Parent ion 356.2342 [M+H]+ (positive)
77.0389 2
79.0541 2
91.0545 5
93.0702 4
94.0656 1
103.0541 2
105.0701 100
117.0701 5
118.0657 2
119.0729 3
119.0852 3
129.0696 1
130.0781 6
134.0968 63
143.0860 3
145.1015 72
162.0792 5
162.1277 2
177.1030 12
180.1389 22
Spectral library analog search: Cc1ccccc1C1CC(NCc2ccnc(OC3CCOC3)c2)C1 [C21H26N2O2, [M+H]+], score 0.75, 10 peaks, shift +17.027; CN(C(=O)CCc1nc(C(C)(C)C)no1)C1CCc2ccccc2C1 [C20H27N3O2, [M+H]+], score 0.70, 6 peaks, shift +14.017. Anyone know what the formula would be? C21H29N3O2. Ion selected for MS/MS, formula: C21H30N3O2+. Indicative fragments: 91.0545 = benzyl/tropylium. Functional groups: alcohol; aniline nitrogen; urea; benzene ring. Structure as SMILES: Cc1ccc(CC(CO)CNC(=O)NCc2cccc(N(C)C)c2)cc1. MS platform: Bruker timsTOF Pro 2. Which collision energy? 40 eV. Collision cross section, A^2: 186.1.
